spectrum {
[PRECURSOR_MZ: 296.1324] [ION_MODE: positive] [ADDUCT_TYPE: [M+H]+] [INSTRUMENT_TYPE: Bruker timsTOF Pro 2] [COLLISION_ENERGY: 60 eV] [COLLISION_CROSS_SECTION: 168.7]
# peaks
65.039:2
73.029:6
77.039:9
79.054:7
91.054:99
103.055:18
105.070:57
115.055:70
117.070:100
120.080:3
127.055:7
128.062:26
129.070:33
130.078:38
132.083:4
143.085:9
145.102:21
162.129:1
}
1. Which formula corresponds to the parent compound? C15H21NO3S
2. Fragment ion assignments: 145.102 C11H13+, 130.078 C10H10+, 129.070 C10H9+, 128.062 C10H8+, 117.070 C9H9+, 115.055 C9H7+, 105.070 C8H9+, 91.054 C7H7+
3. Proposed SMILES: CCC1c2ccccc2CCN1C(=O)CCS(C)(=O)=O
